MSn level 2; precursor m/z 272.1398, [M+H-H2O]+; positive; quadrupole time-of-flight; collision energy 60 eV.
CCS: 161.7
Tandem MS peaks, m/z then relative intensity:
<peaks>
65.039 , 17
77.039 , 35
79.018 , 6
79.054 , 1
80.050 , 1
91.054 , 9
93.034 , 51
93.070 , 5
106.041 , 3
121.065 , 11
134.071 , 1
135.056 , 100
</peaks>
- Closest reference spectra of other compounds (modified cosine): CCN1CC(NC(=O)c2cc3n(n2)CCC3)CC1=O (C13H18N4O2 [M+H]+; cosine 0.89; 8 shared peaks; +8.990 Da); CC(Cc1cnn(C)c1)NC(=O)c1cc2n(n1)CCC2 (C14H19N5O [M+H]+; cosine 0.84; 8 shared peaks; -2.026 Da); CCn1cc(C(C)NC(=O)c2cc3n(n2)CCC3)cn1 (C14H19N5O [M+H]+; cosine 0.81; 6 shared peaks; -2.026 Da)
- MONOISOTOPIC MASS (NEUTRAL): 289.1426
- Candidate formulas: C8H19N9OS (-0.8 ppm), C15H19N3O3 (+1.5 ppm), C12H23ClF3NO (+3.7 ppm), C10H19F4N3O2 (+6.0 ppm), C8H16FN9O2 (+6.9 ppm); 19 CHNOPSFCl formulas within 10 ppm
- Which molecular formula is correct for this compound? C15H19N3O3
- Annotated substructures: carboxylic acid; amide; pyrazole
- Report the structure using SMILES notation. O=C(NC1C2CCC(C2)C1C(=O)O)c1cc2n(n1)CCC2
